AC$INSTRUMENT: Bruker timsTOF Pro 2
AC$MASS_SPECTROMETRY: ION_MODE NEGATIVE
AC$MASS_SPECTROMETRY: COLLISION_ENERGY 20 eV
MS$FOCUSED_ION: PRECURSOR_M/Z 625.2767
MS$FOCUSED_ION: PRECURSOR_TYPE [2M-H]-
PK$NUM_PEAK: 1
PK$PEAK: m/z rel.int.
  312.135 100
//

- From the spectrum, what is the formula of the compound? C17H19N3O3
- Composition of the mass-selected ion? C34H37N6O6-
